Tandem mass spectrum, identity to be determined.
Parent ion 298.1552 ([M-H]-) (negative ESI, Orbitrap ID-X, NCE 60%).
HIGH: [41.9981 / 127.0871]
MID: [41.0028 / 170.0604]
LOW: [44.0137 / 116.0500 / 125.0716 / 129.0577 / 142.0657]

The [M-H]- assignment implies a neutral mass of 298.1552 + 1.0073 = 299.1625 Da.
There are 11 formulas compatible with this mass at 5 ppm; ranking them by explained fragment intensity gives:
C10H18FN9O +2.1 ppm, 100%
C17H21N3O2 -3.0 ppm, 100%
C8H23FN7O2P -3.4 ppm, 98%
C9H25N5O4S -0.8 ppm, 93%
Tied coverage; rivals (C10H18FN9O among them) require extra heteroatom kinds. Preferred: C17H21N3O2, -3.0 ppm, RDBE 9.
Fragment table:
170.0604 C11H8NO-, loss of C6H12N2O
142.0657 C10H8N-, loss of C7H12N2O2
127.0871 C6H11N2O-, loss of C11H9NO
116.0500 C8H6N-, loss of C9H14N2O2
41.9981 CNO-, loss of C16H20N2O; cyanate
41.0028 C2HO-, loss of C15H19N3O
The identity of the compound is NC(=O)C1CCCCN1C(=O)CCc1ccc2[nH]ccc2c1, formula C17H21N3O2.
A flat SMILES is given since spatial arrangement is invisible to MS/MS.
